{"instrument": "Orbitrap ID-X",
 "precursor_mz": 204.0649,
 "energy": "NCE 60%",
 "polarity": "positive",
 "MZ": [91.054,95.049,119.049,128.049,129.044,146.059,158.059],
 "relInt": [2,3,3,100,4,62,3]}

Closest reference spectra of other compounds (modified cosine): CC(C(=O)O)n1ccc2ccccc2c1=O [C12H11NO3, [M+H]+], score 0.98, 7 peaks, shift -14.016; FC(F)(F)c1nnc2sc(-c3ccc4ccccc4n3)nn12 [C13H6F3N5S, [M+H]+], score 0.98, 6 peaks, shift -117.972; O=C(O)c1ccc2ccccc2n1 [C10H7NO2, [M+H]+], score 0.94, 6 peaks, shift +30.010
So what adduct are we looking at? [M+H]+
Formulas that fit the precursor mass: C6H10ClN5O (+1.2 ppm), C11H9NO3 (-3.1 ppm), C6H9F4NO2 (+3.4 ppm); 5 CHNOPSFCl formulas within 5 ppm
State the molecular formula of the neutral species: C11H9NO3
RDBE: 8
Substructure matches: carboxylic acid, benzene ring, pyridine
SMILES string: O=C(O)Cn1ccc2ccccc2c1=O
Which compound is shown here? 2-(1-OXOISOQUINOLIN-2(1H)-YL)ACETIC ACID
